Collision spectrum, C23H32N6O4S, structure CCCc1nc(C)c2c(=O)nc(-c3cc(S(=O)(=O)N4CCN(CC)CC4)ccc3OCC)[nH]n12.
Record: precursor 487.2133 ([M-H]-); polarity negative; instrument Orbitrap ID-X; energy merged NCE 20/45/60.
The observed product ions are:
(282.1109 100)  (285.0980 40)  (487.2113 39)  (459.1802 19)  (132.0322 7)  (310.1422 5)  (164.0219 4)  (286.1060 4)  (288.0852 2)  (244.0954 2)  (314.1008 2)  (229.0719 2).
